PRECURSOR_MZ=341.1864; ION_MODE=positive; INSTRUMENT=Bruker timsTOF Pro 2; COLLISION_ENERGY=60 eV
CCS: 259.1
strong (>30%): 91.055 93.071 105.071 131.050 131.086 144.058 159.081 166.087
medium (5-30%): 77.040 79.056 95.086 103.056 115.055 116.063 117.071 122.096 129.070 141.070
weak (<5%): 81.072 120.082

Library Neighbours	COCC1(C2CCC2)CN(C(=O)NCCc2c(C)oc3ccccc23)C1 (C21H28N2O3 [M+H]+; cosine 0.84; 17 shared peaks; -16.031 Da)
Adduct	[M+H]+
Neutral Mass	340.1787
Formula	C20H24N2O3
Precursor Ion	C20H25N2O3+
Fragments	159.081 C11H11O+, 93.071 C7H9+, 91.055 C7H7+
Diagnostic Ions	77.040 = phenyl
Name	2-hydroxy-N-[(1R)-1-(3-methyl-1-benzofuran-2-yl)ethyl]-4-azatricyclo[4.2.1.0,3,7]nonane-4-carboxamide
Smiles	Cc1c(C(C)NC(=O)N2CC3CC4CC3C2C4O)oc2ccccc12
